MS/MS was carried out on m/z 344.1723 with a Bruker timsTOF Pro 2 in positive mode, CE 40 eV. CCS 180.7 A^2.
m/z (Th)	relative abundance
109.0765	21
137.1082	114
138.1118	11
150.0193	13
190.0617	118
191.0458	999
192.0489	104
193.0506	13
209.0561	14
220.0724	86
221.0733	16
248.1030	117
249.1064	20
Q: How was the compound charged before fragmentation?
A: [M+H]+
Q: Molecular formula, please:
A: C17H21N5O3
Q: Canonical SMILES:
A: O=c1c2c(C(=O)NCCCn3nc(C)cc3C)c(C)oc2ncn1C
